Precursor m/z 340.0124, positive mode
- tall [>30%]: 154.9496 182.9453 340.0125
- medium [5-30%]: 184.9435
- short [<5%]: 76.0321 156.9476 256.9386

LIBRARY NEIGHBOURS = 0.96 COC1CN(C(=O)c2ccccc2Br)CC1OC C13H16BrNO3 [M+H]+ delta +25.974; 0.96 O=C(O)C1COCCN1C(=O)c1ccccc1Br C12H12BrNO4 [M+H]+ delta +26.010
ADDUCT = [M+H]+
FORMULA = C13H14BrN3OS
GROUPS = amide, benzene ring, aryl bromide
SMILES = O=C(Nc1nc(C(C)(C)C)ns1)c1ccccc1Br
INSTRUMENT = Bruker timsTOF Pro 2
COLLISION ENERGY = 20/40/60 eV combined
CCS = 168.8
